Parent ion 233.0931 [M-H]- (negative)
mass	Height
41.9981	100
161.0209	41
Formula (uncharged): C12H14N2O3. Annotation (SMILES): O=C(O)C1CCCN(C(=O)c2ccccn2)C1. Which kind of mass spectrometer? Orbitrap ID-X. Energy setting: 60% (normalized).
